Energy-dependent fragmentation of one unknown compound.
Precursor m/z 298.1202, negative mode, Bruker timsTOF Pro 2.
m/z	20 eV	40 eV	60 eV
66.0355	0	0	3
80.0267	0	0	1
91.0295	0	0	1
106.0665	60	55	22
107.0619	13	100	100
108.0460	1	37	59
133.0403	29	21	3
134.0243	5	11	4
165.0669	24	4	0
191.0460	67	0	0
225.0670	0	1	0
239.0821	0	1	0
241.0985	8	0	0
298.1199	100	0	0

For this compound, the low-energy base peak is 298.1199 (C16H16N3O3-) and the high-energy base peak is 107.0619 (C6H7N2-).
{"adduct": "[M-H]-", "fragments": "191.0460 C9H7N2O3-, 165.0669 C8H9N2O2-, 134.0243 C7H4NO2-, 133.0403 C7H5N2O-, 108.0460 C6H6NO-, 107.0619 C6H7N2-, 106.0665 C7H8N-", "formula": "C16H17N3O3", "smiles": "NC(=O)COc1cccc(NC(=O)c2cc[nH]c2C2CC2)c1"}
